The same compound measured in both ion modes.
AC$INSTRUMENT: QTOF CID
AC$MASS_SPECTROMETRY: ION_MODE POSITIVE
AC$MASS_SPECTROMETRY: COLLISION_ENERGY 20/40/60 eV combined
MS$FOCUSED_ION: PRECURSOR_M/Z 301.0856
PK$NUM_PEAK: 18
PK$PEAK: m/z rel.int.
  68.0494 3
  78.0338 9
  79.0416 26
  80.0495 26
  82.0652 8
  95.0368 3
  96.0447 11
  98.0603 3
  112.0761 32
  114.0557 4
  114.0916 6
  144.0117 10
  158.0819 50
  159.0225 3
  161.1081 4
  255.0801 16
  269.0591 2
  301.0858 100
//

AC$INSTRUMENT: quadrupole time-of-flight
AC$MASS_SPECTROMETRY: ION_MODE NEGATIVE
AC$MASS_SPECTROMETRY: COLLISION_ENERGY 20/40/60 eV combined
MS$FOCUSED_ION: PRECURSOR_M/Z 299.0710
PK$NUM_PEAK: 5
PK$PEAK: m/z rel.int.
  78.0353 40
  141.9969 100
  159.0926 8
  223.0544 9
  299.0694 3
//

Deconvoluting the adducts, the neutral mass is 300.0783 from 301.0856 as [M+H]+; 300.0783 from 299.0710 as [M-H]-.
- Identify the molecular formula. C12H16N2O5S
- Which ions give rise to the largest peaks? from the [M-H]- precursor, 223.0544 C10H11N2O2S-; 141.9969 C5H4NO2S-; 78.0353 C5H4N-
- Canonical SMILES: COCC1(C(=O)O)CCCN1S(=O)(=O)c1cccnc1
